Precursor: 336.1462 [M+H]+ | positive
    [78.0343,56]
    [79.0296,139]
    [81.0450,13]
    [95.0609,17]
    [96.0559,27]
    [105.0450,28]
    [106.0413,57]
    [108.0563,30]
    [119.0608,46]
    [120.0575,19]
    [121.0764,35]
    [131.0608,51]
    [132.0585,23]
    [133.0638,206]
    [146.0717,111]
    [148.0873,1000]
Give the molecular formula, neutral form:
C18H17N5O2
Can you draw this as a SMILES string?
C1CC(c2nc(-c3ccc4c(c3)CCO4)no2)N(c2ncccn2)C1
Instrument:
Bruker timsTOF Pro 2
Which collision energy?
60 eV
Collision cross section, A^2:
181.2
